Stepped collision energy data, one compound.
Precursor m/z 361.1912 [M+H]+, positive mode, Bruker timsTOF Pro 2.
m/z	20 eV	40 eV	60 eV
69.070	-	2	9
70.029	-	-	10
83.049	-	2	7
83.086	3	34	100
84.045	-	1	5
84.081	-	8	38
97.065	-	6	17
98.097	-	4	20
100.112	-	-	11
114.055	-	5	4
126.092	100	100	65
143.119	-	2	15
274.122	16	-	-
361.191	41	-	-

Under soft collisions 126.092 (C7H12NO+) leads; under hard collisions 83.086 (C6H11+) leads.
1. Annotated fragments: 274.122 C11H20N3O3S+; 143.119 C7H15N2O+; 126.092 C7H12NO+; 100.112 C6H14N+; 98.097 C6H12N+; 97.065 C6H9O+; 84.081 C5H10N+; 83.086 C6H11+
2. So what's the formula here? C15H28N4O4S
3. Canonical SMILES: CC1CCN(C(=O)N2CCN(S(=O)(=O)N3CCOCC3)CC2)CC1
